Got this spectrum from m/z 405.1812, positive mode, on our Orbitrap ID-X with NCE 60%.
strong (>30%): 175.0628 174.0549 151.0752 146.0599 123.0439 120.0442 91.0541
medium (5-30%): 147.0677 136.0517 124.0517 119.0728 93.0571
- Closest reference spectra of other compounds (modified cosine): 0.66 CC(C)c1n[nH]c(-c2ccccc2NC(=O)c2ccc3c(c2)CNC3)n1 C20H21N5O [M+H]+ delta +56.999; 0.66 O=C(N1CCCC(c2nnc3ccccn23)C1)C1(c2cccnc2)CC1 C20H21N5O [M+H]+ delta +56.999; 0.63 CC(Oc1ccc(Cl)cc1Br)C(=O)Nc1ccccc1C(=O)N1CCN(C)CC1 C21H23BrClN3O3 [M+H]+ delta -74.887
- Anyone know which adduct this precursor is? [M+H]+
- Candidate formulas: C24H24N2O4 (+0.8 ppm), C11H27Cl2FN10O (+2.2 ppm), C16H28N4O6S (+2.4 ppm); 62 CHNOPSFCl formulas within 5 ppm
- What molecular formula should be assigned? C24H24N2O4
- Ion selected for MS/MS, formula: C24H25N2O4+
- What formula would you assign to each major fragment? 175.0628 C10H9NO2+; 174.0549 C10H8NO2+; 151.0752 C9H11O2+; 146.0599 C9H8NO+; 124.0517 C7H8O2+; 123.0439 C7H7O2+; 120.0442 C7H6NO+; 91.0541 C7H7+
- Tentative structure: COc1ccc(OC(C)C(=O)Nc2ccccc2C(=O)NCc2ccccc2)cc1
- What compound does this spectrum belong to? N-benzyl-2-{[2-(4-methoxyphenoxy)propanoyl]amino}benzamide
